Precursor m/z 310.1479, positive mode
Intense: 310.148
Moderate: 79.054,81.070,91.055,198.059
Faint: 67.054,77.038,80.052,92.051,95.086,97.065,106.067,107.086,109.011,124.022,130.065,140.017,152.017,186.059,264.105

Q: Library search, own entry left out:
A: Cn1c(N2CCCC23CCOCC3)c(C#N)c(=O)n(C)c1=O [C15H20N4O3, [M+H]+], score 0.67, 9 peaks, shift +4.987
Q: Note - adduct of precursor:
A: [M+H]+
Q: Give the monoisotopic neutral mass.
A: 309.1399
Q: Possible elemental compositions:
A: C16H23NO3S (+2.5 ppm), C14H25F2NS2 (+3.2 ppm), C13H22ClF2N3O (-4.3 ppm); 25 CHNOPSFCl formulas within 10 ppm
Q: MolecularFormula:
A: C16H23NO3S
Q: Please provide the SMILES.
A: C1CCC2(CCOC2)CN1c1ccccc1S(=O)(=O)CC
Q: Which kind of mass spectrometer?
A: Bruker timsTOF Pro 2
Q: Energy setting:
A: 20/40/60 eV combined
Q: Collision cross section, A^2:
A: 165.8
